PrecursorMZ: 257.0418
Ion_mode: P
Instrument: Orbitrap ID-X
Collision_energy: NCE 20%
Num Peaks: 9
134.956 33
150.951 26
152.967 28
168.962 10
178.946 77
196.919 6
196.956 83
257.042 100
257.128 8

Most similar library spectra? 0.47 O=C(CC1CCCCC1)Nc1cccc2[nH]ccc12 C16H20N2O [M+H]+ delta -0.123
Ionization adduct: [M+Na]+
Candidate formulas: C12H10O5 (-1.0 ppm), C7H10F4O4 (+4.5 ppm), C13H14S2 (-4.8 ppm); 9 CHNOPSFCl formulas within 5 ppm
Composition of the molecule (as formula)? C12H10O5
